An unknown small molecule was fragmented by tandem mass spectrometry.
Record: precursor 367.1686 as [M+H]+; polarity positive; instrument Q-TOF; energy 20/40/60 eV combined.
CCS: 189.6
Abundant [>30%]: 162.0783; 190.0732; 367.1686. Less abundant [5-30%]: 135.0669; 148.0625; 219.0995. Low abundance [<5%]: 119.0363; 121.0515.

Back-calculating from [M+H]+, 367.1686 - 1.0073 yields a neutral mass of 366.1613 Da.
76 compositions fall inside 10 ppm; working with C19H19FN6O (+2.4 ppm; RDBE 13).
Reading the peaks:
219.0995 C9H11N6O+, loss of C10H9F
190.0732 C8H8N5O+, loss of C11H12FN
Suggested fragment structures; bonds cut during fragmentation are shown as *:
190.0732 *C(=O)CN(C)c1ncnc2nc[nH]c12
Our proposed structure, CN(CC(=O)N1CC=C(c2ccccc2F)CC1)c1ncnc2nc[nH]c12, matches the formula C19H19FN6O.
